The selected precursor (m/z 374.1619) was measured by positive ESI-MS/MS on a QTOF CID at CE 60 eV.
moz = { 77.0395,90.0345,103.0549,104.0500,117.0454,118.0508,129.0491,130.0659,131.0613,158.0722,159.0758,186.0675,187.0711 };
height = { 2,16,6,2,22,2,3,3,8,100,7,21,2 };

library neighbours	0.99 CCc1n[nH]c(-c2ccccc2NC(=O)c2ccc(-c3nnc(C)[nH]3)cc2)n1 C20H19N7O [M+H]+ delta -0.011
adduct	[M+H]+
formula	C21H19N5O2
diagnostic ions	77.0395 = phenyl
smiles	Cc1nnc(-c2ccc(C(=O)N3CCC4(C3)C(=O)Nc3ccccc34)cc2)[nH]1
